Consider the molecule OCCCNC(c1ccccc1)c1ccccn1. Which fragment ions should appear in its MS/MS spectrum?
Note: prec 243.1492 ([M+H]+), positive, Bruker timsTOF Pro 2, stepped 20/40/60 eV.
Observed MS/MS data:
# +++ (>30%)
167.0743, 168.0822
# ++ (5-30%)
166.0663
# + (<5%)
139.0552
